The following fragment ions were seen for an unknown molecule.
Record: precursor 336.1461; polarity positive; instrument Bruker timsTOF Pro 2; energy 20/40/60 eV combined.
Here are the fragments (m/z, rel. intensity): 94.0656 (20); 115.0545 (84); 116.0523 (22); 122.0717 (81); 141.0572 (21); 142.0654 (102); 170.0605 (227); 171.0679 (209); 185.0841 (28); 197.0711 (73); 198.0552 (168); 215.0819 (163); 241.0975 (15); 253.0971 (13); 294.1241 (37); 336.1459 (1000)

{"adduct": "[M+H]+", "formula": "C18H17N5O2", "smiles": "O=C(NC1CCc2ncnn2C1)c1cccc(Oc2ccncc2)c1"}
